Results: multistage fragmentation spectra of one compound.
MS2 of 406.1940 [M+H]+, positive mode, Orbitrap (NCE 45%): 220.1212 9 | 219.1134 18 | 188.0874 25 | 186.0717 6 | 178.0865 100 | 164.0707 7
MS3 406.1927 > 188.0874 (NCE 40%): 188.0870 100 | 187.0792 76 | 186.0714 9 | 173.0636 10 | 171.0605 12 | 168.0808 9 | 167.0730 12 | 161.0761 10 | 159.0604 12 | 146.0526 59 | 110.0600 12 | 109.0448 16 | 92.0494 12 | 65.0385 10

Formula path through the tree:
C24H25FN3O2+ -(C12H14N2O2)-> C12H11FN+
- Which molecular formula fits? C24H24FN3O2
- Identify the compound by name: Adoprazine
- Molecular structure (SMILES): Fc1ccc(-c2cncc(CN3CCN(c4cccc5c4OCCO5)CC3)c2)cc1
